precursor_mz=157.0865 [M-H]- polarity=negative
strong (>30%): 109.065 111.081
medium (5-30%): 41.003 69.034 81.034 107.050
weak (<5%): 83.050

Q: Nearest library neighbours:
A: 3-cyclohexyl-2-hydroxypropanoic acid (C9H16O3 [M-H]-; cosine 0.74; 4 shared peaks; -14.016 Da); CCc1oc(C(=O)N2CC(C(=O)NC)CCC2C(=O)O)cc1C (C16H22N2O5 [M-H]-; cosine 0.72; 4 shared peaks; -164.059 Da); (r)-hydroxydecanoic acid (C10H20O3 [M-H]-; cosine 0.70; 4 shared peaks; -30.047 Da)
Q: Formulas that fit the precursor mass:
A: C8H14O3 (-3.3 ppm)
Q: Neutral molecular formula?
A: C8H14O3
Q: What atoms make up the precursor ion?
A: C8H13O3-
Q: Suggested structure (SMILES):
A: CC1CCC(O)(C(=O)O)CC1
Q: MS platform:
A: Orbitrap ID-X
Q: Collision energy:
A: 60% (normalized)
